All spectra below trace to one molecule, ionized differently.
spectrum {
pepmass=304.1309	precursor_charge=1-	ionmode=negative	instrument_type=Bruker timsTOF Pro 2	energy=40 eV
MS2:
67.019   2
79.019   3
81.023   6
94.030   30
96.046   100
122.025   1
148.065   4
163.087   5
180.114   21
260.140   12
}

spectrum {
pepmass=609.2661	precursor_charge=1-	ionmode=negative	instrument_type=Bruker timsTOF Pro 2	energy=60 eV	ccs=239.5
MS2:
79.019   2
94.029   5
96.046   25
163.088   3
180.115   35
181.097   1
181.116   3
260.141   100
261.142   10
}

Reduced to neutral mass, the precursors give 305.1382 from 304.1309 as [M-H]-; 305.1367 from 609.2661 as [2M-H]-.
{"formula": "C15H19N3O4", "fragments": "from the [2M-H]- precursor, 260.141 C14H18N3O2-; 180.115 C9H14N3O-; 96.046 C5H6NO-; 94.029 C5H4NO-", "smiles": "Cc1nn(C)c(C)c1C(C)C(=O)NCc1ccc(C(=O)O)o1"}
